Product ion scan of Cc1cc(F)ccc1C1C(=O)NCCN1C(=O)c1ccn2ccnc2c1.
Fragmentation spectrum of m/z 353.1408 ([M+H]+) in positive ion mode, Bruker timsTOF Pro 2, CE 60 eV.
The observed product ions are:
"m/z","интенсивность","отнесение"
"90.0346","234",""
"117.0453","999","C7H5N2+"
"118.0527","489","C7H6N2+"
"123.0611","55","C8H8F+"
"132.0689","26",""
"145.0402","751","C8H5N2O+"
"174.0670","88",""
"188.0823","26","C10H10N3O+"
Ion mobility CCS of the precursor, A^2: 180.3
